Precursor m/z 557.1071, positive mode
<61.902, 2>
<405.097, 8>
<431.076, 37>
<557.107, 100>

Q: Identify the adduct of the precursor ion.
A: [M+H]+
Q: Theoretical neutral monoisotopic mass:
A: 556.1006
Q: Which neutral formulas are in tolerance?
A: C21H23Cl2F5N6S (-0.7 ppm), C30H20O11 (-1.3 ppm), C18H27Cl2FN8O3S2 (-1.9 ppm), C27H12F4N8O2 (-3.8 ppm), C19H34Cl2O10S2 (+5.0 ppm); 403 CHNOPSFCl formulas within 5 ppm
Q: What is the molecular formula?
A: C30H20O11
Q: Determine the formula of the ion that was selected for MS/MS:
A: C30H21O11+
Q: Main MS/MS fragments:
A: 431.076 C24H15O8+, 405.097 C23H17O7+
Q: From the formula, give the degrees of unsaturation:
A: 21
Q: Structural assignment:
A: O=C1c2c(O)cc(O)cc2OC(c2ccc(O)c(O)c2)C1c1c(O)cc(O)c2c(=O)cc(-c3ccc(O)cc3)oc12
Q: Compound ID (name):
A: 3'-Hydroxy-Volkensiflavon
Q: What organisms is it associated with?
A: Garcinia nervosa
Q: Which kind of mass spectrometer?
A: Orbitrap ID-X
Q: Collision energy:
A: NCE 20
